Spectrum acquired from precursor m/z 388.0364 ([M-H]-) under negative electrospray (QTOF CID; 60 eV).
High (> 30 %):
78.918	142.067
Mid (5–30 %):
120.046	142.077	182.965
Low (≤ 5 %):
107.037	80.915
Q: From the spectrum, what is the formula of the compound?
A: C16H18BrF2NO3
Q: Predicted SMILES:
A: O=C(O)CC(NC(=O)C1CCC(F)(F)CC1)c1cccc(Br)c1
